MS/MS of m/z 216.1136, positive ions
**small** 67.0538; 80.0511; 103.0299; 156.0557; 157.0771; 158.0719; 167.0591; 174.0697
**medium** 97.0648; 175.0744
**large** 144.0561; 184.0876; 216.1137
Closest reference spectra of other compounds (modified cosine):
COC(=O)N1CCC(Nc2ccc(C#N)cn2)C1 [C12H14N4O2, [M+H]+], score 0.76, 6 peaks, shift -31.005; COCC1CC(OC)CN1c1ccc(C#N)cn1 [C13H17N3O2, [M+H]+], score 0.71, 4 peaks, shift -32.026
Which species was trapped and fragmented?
[M+H-CH3OH]+
Top-ranked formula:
C13H17N3O2
Main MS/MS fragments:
184.0876 C11H10N3+, 175.0744 C9H9N3O+, 144.0561 C8H6N3+, 97.0648 C6H9O+
Neutral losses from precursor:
CH4O (methanol) to 184.0876
Inferred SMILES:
COCC1CC(OC)CN1c1cc(C#N)ccn1
MS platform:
Bruker timsTOF Pro 2
Which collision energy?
20 eV
Collision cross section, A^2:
146.0
